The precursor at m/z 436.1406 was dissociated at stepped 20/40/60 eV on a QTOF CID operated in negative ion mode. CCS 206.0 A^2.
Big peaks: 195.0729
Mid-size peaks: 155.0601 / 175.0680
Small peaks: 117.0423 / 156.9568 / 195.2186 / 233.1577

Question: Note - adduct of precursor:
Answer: [M+HCOO]-
Question: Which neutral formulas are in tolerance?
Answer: C15H29Cl2F2N3S (-0.9 ppm), C19H17F4N5 (+1.0 ppm), C14H27ClFNO8 (+3.8 ppm); 117 CHNOPSFCl formulas within 10 ppm
Question: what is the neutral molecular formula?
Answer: C19H17F4N5
Question: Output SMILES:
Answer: CC(NCc1nc2ccccc2n1C(F)F)c1nc2ccccc2n1C(F)F
